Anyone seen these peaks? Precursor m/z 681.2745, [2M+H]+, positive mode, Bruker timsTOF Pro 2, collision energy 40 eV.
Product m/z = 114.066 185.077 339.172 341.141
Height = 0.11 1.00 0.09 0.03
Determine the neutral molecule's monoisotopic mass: 340.1336. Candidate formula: C18H17FN4O2. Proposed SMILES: Cc1nc(CNC(=O)NC(c2ccccc2)c2cccc(F)c2)no1.
